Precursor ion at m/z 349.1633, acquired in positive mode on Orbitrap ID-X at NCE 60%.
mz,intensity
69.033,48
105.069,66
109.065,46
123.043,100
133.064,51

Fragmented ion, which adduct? [M+H]+
Neutral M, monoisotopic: 348.1573
Formula: C19H24O6
Is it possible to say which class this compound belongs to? Lipids and lipid-like molecules > Steroids and steroid derivatives > Steroid lactones
Which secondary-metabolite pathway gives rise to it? Terpenoids / Triterpenoids / Quassinoids
Please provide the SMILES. CC1=CC(=O)C(O)C2(C)C1CC(=O)C1(C)C3C(=O)OC(C3C)C(O)C12
Name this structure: Eurycomalactone
